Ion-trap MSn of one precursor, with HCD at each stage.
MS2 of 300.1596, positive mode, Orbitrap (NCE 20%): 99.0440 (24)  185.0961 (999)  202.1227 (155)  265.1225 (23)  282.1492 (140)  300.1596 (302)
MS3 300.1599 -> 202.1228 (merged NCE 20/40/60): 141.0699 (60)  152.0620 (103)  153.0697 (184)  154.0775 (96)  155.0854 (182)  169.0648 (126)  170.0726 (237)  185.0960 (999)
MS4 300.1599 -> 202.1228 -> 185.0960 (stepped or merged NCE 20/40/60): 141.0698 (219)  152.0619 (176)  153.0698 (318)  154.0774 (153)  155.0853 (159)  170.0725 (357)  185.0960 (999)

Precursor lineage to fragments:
C18H22NO3+ -(C5H6O2)-> C13H16NO+ -(H3N)-> C13H13O+
1. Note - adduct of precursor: [M+H]+
2. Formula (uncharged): C18H21NO3
3. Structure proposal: COc1ccc2ccccc2c1CCNC(=O)C1CC(O)C1
